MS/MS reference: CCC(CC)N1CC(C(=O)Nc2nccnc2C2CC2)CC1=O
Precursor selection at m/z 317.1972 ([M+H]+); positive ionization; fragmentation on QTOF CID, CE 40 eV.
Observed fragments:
+++, >30%: m/z 136.088 [C7H10N3+] 190.098 [C10H12N3O+]
++, 5-30%: m/z 84.045 [C4H6NO+] 100.113 [C6H14N+] 112.040 [C5H6NO2+] 119.061 [C7H7N2+] 121.064 [C8H9O+] 172.087 [C10H10N3+]
CCS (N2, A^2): 172.8
